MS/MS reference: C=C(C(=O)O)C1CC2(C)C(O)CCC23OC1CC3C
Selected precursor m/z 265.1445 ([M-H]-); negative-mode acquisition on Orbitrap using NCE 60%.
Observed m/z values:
MAJOR: 43.0186 [C2H3O-],41.0029 [C2HO-] | MODERATE: 155.0861 [C12H11-],151.1129 [C10H15O-],147.1179 [C11H15-],135.0813 [C9H11O-],123.0812 [C8H11O-],95.0499 [C6H7O-],83.0499 [C5H7O-],71.0499 [C4H7O-],69.0343 [C4H5O-],57.0342 [C3H5O-]
